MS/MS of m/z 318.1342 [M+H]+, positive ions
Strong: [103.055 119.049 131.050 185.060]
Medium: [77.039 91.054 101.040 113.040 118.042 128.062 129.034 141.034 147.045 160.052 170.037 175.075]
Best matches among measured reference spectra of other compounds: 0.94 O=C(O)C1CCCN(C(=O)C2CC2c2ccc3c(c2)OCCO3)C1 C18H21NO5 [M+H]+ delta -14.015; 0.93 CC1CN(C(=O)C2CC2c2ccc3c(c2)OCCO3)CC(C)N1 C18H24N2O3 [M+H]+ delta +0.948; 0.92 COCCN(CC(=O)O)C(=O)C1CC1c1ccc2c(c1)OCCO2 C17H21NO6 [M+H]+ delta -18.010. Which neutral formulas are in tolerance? C9H21ClFN5O4 (+1.0 ppm), C14H20FNO6 (-1.7 ppm), C17H19NO5 (+1.9 ppm), C12H20ClN5O3 (+4.6 ppm), C11H24ClNO7 (+8.8 ppm); 43 CHNOPSFCl formulas within 10 ppm. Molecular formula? C17H19NO5. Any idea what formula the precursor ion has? C17H20NO5+. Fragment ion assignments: 131.050 C9H7O+, 119.049 C8H7O+, 103.055 C8H7+. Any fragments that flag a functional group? 91.054 = benzyl/tropylium; 77.039 = phenyl. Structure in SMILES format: O=C(O)C1CCCN1C(=O)C1CC1c1ccc2c(c1)OCCO2. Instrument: Bruker timsTOF Pro 2. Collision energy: 60 eV. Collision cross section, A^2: 177.7.
